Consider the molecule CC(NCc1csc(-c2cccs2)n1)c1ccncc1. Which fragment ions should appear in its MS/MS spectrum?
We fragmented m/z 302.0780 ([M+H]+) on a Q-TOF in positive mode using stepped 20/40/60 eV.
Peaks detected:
# +++, over 30%
179.994 122.084
# ++, 5 to 30%
302.078 121.076 110.006 106.065 80.049 70.995
# +, up to 5%
181.990 107.063 94.065 79.041
Collision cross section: 162.5
